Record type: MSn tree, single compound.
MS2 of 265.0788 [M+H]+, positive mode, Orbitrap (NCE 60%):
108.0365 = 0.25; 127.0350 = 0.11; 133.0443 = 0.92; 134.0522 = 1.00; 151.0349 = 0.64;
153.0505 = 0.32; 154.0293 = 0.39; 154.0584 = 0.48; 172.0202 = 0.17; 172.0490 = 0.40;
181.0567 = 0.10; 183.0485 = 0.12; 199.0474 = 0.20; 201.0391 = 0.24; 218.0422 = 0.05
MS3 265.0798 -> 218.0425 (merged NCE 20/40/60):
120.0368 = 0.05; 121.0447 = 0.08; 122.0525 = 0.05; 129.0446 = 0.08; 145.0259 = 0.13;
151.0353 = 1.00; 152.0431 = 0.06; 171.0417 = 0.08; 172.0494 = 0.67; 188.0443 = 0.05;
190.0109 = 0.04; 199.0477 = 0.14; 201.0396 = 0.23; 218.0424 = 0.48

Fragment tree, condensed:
C10H12F3N2O3+ -(CH5NO)-> C9H7F3NO2+
Q: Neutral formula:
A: C10H11F3N2O3
Q: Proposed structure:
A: CC(N)(c1cc([N+](=O)[O-])ccc1F)C(F)(F)CO
